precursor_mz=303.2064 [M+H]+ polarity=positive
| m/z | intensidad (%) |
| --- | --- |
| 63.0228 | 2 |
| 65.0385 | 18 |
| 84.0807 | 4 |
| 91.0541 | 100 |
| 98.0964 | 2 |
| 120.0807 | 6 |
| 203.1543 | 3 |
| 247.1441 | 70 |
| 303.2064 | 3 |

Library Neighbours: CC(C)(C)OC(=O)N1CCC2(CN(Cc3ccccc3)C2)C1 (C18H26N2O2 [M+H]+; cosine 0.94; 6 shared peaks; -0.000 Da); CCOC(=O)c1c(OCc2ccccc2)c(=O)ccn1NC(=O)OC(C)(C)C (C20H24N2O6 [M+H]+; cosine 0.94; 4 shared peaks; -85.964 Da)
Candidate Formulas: C18H26N2O2 (-1.0 ppm), C13H26F4N2O (+3.3 ppm), C11H23FN8O (+4.1 ppm); 7 CHNOPSFCl formulas within 5 ppm
Formula: C18H26N2O2
Precursor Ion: C18H27N2O2+
Fragments: 247.1441 C14H19N2O2+; 203.1543 C13H19N2+; 120.0807 C8H10N+; 91.0541 C7H7+; 84.0807 C5H10N+; 65.0385 C5H5+
Diagnostic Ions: 91.0541 = benzyl/tropylium
Groups: tertiary amine; carbamate; benzene ring; pyrrolidine
Smiles: CC(C)(C)OC(=O)N1CCCC12CN(Cc1ccccc1)C2
Name: tert-butyl 2-benzyl-2,5-diazaspiro[3.4]octane-5-carboxylate
Instrument: Orbitrap ID-X, MSn scans merged into one pseudo-MS2
Collision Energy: NCE 15/20/30/40/60 merged
